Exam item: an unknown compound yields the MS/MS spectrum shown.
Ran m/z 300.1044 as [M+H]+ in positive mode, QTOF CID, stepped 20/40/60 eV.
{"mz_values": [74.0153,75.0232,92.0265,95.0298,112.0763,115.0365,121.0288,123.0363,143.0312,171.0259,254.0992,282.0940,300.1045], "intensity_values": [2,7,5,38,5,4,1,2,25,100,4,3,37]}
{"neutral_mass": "299.0969", "precursor_ion": "C14H16F2NO4+", "formula": "C14H15F2NO4", "rdbe": "7", "smiles": "O=C(O)C1CCN(C(=O)c2cccc(OC(F)F)c2)CC1"}
